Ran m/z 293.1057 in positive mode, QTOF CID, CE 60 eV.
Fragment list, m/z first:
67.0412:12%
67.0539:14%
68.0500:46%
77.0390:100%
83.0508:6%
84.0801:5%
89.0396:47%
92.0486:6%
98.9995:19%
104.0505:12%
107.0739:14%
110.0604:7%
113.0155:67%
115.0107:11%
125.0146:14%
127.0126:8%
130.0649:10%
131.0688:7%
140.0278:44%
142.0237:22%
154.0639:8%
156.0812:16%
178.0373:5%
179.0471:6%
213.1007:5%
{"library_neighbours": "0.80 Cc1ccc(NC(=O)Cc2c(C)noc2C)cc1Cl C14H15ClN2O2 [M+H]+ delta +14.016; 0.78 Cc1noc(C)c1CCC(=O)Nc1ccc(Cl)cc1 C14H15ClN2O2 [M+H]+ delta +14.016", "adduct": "[M+H]+", "formula": "C15H17ClN2O2", "diagnostic_ions": "125.0146 = chlorobenzyl, 77.0390 = phenyl", "name": "N-(2-chloro-4-methylphenyl)-3-(3,5-dimethyl-1,2-oxazol-4-yl)propanamide", "smiles": "Clc1cc(C)ccc1NC(=O)CCc1c(C)noc1C"}
